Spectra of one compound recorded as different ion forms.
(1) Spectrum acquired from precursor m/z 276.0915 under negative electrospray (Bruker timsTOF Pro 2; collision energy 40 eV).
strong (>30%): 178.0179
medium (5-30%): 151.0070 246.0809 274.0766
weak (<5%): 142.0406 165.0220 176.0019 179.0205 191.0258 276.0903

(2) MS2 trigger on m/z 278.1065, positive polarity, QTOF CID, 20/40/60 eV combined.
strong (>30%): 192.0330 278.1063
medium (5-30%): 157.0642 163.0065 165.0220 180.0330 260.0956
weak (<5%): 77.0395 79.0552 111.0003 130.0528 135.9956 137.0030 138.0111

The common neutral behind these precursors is 277.0988 from 276.0915 as [M-H]-, 277.0992 from 278.1065 as [M+H]+.
Formula: C14H16ClN3O
Fragments: from the [M-H]- precursor, 246.0809 C13H13ClN3-; 178.0179 C8H5ClN3-; 176.0019 C8H3ClN3-; 142.0406 C8H4N3-
Name: (1-{2-[(7-chloroquinazolin-4-yl)amino]ethyl}cyclopropyl)methanol
Smiles: C1CC1(CO)CCNc1ncnc2cc(Cl)ccc12
